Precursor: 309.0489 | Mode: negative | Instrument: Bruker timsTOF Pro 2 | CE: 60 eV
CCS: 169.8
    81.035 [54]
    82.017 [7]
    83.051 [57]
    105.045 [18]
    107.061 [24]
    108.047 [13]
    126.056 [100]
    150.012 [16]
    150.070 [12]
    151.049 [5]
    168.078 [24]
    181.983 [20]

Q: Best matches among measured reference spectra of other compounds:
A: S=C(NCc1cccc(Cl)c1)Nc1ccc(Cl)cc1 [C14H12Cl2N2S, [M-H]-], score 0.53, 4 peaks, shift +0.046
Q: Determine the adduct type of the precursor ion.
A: [M-H]-
Q: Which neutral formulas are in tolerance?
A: C12H14N4O2S2 (+1.2 ppm), C9H12F6N2OS (-4.1 ppm), C6H17Cl2FN6OS (+5.2 ppm), C11H19Cl2F3S (+8.1 ppm), C12H11FN4O3S (+8.3 ppm); 78 CHNOPSFCl formulas within 10 ppm
Q: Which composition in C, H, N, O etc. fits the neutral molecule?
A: C12H14N4O2S2
Q: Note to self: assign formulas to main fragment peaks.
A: 181.983 C6H4N3S2-; 150.012 C6H4N3S-; 126.056 C6H8NO2-; 83.051 C5H7O-; 81.035 C5H5O-
Q: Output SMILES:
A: c1(-c2cccs2)nsc(NC(=O)CCCCC(N)=O)n1
